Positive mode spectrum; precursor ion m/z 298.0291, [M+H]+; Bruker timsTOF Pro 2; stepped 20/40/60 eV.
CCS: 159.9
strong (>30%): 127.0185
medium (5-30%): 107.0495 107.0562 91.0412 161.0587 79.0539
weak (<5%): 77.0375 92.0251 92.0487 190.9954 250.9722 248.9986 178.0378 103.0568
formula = C13H12ClNO3S
smiles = c1(NS(=O)(=O)c2cccc(OC)c2)cccc(Cl)c1
name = N-(3-chlorophenyl)-3-methoxybenzene-1-sulfonamide
